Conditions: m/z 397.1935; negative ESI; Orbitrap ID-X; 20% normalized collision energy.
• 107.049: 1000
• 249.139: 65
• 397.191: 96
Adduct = [M-H]-
Neutral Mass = 398.2006
Formula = C23H27FN2O3
Smiles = Cc1cccc(OCC(=O)N2CCCC(C)(C(=O)NCc3cccc(F)c3)C2)c1
Name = N-[(3-FLUOROPHENYL)METHYL]-3-METHYL-1-[2-(3-METHYLPHENOXY)ACETYL]PIPERIDINE-3-CARBOXAMIDE
